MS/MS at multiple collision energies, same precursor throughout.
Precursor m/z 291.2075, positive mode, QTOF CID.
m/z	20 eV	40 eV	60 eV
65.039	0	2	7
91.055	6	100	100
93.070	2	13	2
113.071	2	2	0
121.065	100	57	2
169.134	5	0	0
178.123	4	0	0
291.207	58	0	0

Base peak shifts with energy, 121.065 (C8H9O+) first, then 91.055 (C7H7+) at the top of the ramp.
In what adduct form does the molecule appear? [M+H]+. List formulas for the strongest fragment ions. 121.065 C8H9O+; 93.070 C7H9+; 91.055 C7H7+. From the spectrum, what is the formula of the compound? C17H26N2O2. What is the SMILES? COc1ccccc1CN(C)C1CCN(C(C)(C)C)C1=O. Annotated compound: 1-tert-butyl-3-{[(2-methoxyphenyl)methyl](methyl)amino}pyrrolidin-2-one.
